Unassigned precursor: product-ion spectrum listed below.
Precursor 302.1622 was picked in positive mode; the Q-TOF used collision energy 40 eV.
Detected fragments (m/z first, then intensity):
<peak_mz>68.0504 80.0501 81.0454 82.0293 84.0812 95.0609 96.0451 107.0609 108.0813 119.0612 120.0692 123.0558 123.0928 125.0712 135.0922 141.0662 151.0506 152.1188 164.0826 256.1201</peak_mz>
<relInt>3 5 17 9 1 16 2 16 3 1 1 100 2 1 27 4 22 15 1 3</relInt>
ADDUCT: [M+H]+
NEUTRAL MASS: 301.1539
PRECURSOR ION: C15H20N5O2+
FRAGMENTS: 151.0506 C7H7N2O2+, 135.0922 C8H11N2+, 123.0558 C6H7N2O+
FORMULA: C15H19N5O2
RDBE: 9
GROUPS: amide, piperidine, pyrazole
SMILES: Cc1nc(C(=O)N2CCCCC2c2cn[nH]c2)c(=O)[nH]c1C
NAME: 5,6-dimethyl-3-[2-(1H-pyrazol-4-yl)piperidine-1-carbonyl]-1,2-dihydropyrazin-2-one
